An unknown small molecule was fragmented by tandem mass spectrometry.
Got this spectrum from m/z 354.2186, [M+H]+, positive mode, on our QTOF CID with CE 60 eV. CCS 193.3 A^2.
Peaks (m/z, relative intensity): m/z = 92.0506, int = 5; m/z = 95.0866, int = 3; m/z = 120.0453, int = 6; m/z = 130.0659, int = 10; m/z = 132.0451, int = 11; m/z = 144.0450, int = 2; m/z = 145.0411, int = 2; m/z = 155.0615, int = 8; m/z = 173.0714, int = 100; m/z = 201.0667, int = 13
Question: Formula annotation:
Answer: C21H27N3O2
Question: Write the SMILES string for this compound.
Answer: O=C(CCc1nc2ccccc2c(=O)[nH]1)N1CCCC1CC1CCCC1
Question: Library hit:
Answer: 2-{3-[2-(cyclopentylmethyl)pyrrolidin-1-yl]-3-oxopropyl}-3,4-dihydroquinazolin-4-one
